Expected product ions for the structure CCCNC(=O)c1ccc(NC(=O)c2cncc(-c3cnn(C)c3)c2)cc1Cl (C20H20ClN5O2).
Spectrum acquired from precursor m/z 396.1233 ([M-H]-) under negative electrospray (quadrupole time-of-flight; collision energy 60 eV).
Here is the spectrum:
above 30% of base peak: [158.072 [C9H8N3-]]
5-30%: [159.021, 143.051 [C10H7O-], 151.990 [C7H3ClNO-], 116.014 [C7H2NO-], 142.040 [C8H4N3-], 131.060, 275.090]
below 5%: [310.064, 316.082 [C17H10N5O2-], 311.067, 81.047 [C4H5N2-], 118.041]
CCS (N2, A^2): 209.1
